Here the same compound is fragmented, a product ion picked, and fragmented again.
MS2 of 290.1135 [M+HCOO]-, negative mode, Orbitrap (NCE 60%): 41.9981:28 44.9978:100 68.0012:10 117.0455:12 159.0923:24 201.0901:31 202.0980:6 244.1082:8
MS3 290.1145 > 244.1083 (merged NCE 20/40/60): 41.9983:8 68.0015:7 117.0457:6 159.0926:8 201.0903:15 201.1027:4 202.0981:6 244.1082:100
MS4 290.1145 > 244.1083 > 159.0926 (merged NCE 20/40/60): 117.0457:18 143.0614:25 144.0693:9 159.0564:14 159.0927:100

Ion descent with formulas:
C14H16N3O4- -(CH2O2)-> C13H14N3O2- -(C3H3NO2)-> C10H11N2-
Which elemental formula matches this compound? C13H15N3O2. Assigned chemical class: Benzene and substituted derivatives / Anilides. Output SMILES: c1cc(C2=NNC(=O)CC2C)ccc1NC(C)=O.
